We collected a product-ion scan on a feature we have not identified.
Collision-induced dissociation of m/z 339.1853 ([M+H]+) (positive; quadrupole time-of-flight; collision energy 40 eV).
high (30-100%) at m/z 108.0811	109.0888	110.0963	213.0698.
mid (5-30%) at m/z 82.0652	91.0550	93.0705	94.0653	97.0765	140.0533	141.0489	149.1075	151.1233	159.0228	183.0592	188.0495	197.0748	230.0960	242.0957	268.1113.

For [M+H]+ the neutral molecule weighs 339.1853 - 1.0073 = 338.1780.
Formula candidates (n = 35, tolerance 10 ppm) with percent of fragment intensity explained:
C14H20F2N8 +0.4 ppm, 94%
C16H26N4O2S +1.1 ppm, 98%
C11H27ClN8S +3.6 ppm, 93%
Flag: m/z 141.0489 has no C14H20F2N8-derived formula; C16H26N4O2S gives C6H9N2S+.
C16H26N4O2S (+1.1 ppm, RDBE 6) gives the best fit to the product ions.
Proposed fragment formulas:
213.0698 C9H13N2O2S+, loss of C7H14N2
197.0748 C9H13N2OS+, loss of C7H14N2O
110.0963 C7H12N+, loss of C9H15N3O2S
109.0888 C7H11N+, loss of C9H16N3O2S
108.0811 C7H10N+, loss of C9H17N3O2S
Cleaved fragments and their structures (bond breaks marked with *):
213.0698 *S(=O)(=O)c1cn(CC2CC2)c(CC)n1
109.0888 *CC12CCC1CCN2*
108.0811 *CC12CCC1CCN2*
Pretty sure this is 1-(2-{[1-(cyclopropylmethyl)-2-ethyl-1H-imidazol-4-yl]sulfonyl}-2-azabicyclo[3.2.0]heptan-1-yl)methanamine, C16H26N4O2S, SMILES CCc1nc(S(=O)(=O)N2CCC3CCC32CN)cn1CC1CC1.
